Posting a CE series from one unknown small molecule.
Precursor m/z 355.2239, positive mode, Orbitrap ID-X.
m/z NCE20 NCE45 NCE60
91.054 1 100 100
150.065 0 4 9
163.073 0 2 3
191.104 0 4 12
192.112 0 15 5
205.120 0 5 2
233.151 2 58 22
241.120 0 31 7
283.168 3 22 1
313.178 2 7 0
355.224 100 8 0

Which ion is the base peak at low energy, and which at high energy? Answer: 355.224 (C19H27N6O+) and 91.054 (C7H7+), respectively.
adduct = [M+H]+
fragments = 283.168 C15H19N6+; 241.120 C12H13N6+; 233.151 C11H17N6+; 191.104 C8H11N6+; 91.054 C7H7+
formula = C19H26N6O
class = Purines and purine derivatives
np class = Alkaloids; Pseudoalkaloids
smiles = CCC(CO)Nc1nc(NCc2ccccc2)c2ncn(C(C)C)c2n1
name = roscovitine
